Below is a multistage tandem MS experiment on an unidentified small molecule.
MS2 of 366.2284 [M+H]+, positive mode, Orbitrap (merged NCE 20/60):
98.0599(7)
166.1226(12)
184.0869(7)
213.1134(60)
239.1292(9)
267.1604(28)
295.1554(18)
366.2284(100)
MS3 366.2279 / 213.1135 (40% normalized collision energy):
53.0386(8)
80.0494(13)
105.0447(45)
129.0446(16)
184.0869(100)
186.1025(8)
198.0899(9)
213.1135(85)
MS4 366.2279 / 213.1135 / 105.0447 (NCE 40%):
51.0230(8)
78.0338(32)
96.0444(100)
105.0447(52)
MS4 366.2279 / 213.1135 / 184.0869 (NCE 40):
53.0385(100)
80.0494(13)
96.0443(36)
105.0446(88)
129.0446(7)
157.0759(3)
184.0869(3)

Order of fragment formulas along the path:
C21H28N5O+, minus C9H15NO gives C12H13N4+, minus C6H8N2 gives C6H5N2+
C21H28N5O+, minus C9H15NO gives C12H13N4+, minus CH3N gives C11H10N3+
1. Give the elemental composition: C21H27N5O
2. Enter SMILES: CCc1cc(N2CCC(C(=O)N3CCCC3)CC2)nc(-c2ccccn2)n1
